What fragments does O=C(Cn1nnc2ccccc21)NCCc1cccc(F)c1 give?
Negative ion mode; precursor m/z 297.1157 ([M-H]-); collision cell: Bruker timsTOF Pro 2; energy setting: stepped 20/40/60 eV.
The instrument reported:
above 30% of base peak: 77.040, 104.051, 118.041, 132.057, 297.115 | 5-30%: 90.035, 109.047 | below 5%: 164.052
